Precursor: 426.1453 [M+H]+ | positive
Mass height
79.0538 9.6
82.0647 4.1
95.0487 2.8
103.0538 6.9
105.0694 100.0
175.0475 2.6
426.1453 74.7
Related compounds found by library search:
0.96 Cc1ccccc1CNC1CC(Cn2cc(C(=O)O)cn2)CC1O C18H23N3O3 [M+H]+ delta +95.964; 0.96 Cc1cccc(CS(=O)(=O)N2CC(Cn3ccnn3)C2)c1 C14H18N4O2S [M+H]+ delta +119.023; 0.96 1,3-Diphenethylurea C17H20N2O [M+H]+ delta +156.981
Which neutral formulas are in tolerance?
C20H22F3N3O2S (-1.1 ppm), C16H31Cl2F2NO3S (+2.5 ppm), C11H25F2N5O8S (-2.7 ppm); 101 CHNOPSFCl formulas within 5 ppm
What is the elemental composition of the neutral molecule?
C20H22F3N3O2S
Deduced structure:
c1(C(F)(F)F)ccc(N2CC3CCN(S(=O)(=O)CCc4ccccc4)C3C2)nc1
Instrument:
Orbitrap ID-X
Energy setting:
NCE 20/45/60 merged
